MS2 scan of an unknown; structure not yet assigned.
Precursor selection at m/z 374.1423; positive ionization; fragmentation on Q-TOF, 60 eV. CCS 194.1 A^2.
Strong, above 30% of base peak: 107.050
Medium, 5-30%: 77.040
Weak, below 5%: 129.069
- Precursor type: [M+H]+
- Molecular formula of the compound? C20H23NO4S
- What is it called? 2-hydroxy-N-[(4-methanesulfonylphenyl)methyl]-N-methyl-1,2,3,4-tetrahydronaphthalene-2-carboxamide
- What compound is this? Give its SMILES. CN(Cc1ccc(S(C)(=O)=O)cc1)C(=O)C1(O)CCc2ccccc2C1
